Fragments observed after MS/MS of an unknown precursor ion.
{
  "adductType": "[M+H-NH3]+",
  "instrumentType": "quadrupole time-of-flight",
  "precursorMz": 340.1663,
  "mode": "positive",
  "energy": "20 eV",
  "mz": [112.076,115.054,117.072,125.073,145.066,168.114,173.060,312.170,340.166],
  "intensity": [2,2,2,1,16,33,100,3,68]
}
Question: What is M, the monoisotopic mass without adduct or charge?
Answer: 356.1848
Question: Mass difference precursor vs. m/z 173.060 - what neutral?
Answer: C8H13N3O
Question: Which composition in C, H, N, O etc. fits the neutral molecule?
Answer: C19H24N4O3
Question: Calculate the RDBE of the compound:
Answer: 10
Question: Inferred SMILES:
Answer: O(C)c1cccc2c1CCC2(N)C(=O)N1CCC(c2nc(C)no2)CC1
